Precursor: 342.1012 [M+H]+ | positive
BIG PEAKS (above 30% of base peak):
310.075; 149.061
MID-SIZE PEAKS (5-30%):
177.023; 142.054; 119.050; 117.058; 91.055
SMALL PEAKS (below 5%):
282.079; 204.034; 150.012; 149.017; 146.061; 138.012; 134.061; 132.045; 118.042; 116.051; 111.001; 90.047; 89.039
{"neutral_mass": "341.0931", "formula": "C18H16ClN3O2", "precursor_ion": "C18H17ClN3O2+", "fragments": "310.075 C17H13ClN3O+; 149.061 C9H9O2+; 119.050 C8H7O+; 117.058 C8H7N+; 91.055 C7H7+", "diagnostic_ions": "91.055 = benzyl/tropylium", "groups": "amide; methoxy; benzene ring; pyrazole; aryl chloride", "smiles": "c1(-n2ccc(NC(=O)c3ccccc3COC)n2)ccccc1Cl", "instrument": "Bruker timsTOF Pro 2", "collision_energy": "stepped 20/40/60 eV", "ccs": "178.6"}
